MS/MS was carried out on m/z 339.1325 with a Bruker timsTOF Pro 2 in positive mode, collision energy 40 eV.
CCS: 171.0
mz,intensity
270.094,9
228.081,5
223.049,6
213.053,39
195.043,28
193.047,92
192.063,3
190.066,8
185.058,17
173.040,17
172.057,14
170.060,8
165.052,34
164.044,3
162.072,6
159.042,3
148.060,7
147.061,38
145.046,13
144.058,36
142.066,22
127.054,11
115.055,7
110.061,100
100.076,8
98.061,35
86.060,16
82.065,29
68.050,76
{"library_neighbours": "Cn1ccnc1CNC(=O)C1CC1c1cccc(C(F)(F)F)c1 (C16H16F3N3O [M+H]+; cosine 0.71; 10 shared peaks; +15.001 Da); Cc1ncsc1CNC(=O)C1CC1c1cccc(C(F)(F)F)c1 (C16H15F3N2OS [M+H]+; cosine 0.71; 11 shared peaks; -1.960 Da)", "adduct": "[M+H]+", "candidate_formulas": "C17H17F3N2O2 (+3.0 ppm), C22H20ClF (+4.3 ppm), C10H22F3N2O5P (+10.0 ppm); 70 CHNOPSFCl formulas within 10 ppm", "formula": "C17H17F3N2O2", "smiles": "Cc1noc(C)c1CNC(=O)C1CC1c1ccccc1C(F)(F)F", "name": "N-[(3,5-dimethyl-1,2-oxazol-4-yl)methyl]-2-[2-(trifluoromethyl)phenyl]cyclopropane-1-carboxamide"}
